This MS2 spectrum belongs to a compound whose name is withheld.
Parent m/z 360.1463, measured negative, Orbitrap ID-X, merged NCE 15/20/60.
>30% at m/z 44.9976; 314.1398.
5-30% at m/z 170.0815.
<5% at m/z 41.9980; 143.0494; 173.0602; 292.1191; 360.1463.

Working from [M+HCOO]-: M = 360.1463 - 44.9982 = 315.1481 Da.
Formula: C18H21NO4, +3.3 ppm, RDBE 9 (one of 18 candidates at 5 ppm).
So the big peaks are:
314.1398 C18H20NO4-, loss of formic acid from the adduct (CH2O2)
170.0815 C8H12NO3-, loss of C11H10O3
Interpreted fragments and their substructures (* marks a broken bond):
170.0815 *C(O)CNC(=O)C1CCOCC1
Everything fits O=C(NCC(O)c1ccc(-c2ccco2)cc1)C1CCOCC1, a C18H21NO4 molecule.
